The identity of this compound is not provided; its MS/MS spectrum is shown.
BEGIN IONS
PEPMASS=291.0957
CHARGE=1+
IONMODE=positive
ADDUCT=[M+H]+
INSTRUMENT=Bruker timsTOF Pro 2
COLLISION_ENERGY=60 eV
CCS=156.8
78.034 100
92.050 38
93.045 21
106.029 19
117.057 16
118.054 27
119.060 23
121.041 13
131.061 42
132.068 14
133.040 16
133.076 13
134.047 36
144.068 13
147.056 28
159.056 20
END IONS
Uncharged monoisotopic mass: 290.0878
Give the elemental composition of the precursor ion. C12H14F3N2O3+
What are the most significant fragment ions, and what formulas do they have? 147.056 C8H7N2O+; 134.047 C7H6N2O+; 131.061 C8H7N2+; 119.060 C7H7N2+; 78.034 C5H4N+
Write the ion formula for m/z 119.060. C7H7N2+
Lost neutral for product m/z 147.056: C4H7F3O2
What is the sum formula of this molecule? C12H13F3N2O3
Determine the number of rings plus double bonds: 6
Can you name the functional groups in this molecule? carboxylic acid, pyridine, morpholine, trifluoromethyl
Top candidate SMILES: O=C(O)c1cccnc1N1CCOC(CC(F)(F)F)C1
